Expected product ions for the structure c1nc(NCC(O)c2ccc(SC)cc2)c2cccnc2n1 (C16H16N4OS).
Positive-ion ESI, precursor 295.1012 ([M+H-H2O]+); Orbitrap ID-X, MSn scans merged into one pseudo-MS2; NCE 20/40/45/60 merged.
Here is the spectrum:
• 295.101: 76
• 280.078: 69
• 268.090: 41
• 247.098: 72
• 221.095: 52
• 220.087: 100
• 171.066: 63
• 79.021: 32
